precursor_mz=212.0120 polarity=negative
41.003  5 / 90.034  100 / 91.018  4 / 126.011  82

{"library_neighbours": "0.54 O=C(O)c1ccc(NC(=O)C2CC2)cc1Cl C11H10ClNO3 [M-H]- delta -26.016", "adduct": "[M-H]-", "formula": "C9H8ClNO3", "fragments": "126.011 C6H5ClN-; 91.018 C6H3O-; 90.034 C6H4N-; 41.003 C2HO-", "smiles": "CC(=O)Nc1c(Cl)cccc1C(=O)O", "instrument": "Orbitrap ID-X", "collision_energy": "NCE 60"}
